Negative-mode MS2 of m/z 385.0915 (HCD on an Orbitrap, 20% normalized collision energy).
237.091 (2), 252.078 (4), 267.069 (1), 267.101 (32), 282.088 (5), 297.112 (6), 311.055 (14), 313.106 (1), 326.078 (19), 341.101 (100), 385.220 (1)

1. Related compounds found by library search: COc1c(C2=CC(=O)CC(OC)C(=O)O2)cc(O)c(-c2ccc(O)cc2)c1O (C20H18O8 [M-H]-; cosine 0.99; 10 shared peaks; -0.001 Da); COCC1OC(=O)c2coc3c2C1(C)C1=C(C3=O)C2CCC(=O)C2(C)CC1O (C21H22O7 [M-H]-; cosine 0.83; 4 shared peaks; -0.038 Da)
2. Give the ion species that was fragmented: [M-H]-
3. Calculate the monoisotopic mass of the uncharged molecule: 386.1002
4. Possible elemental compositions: C18H24Cl2N2OS (+0.4 ppm), C20H18O8 (-3.6 ppm), C12H18F4N6S2 (+4.5 ppm); 85 CHNOPSFCl formulas within 5 ppm
5. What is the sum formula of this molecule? C20H18O8
6. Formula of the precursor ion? C20H17O8-
7. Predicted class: Benzenoids > Benzene and substituted derivatives > Biphenyls and derivatives
8. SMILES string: COc1cc(-c2ccc(O)cc2)c(OC)c(O)c1C1=CC(=O)OC1CC(=O)O
9. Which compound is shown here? Terphenolide
